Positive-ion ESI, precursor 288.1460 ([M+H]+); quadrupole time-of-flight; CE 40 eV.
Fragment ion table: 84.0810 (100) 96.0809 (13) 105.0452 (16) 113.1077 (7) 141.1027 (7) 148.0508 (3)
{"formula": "C14H17N5O2", "smiles": "c1ccc(-c2noc(CN3CCCCC3C(N)=O)n2)cn1", "name": "1-{[3-(pyridin-3-yl)-1,2,4-oxadiazol-5-yl]methyl}piperidine-2-carboxamide"}
